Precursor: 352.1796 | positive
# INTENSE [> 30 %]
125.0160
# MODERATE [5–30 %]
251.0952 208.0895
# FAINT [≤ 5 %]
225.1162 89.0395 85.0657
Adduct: [M+H]+
Formula: C18H26ClN3O2
Diagnostic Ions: 125.0160 = chlorobenzyl
Rdbe: 7
Groups: tertiary amine, urea, benzene ring, piperidine, aryl chloride
Smiles: O=C(NC1CCN(Cc2ccc(Cl)cc2)CC1)NC1CCCOC1
Name: 3-{1-[(4-chlorophenyl)methyl]piperidin-4-yl}-1-(oxan-3-yl)urea
Instrument: Bruker timsTOF Pro 2
Collision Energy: 40 eV
Ccs: 187.9
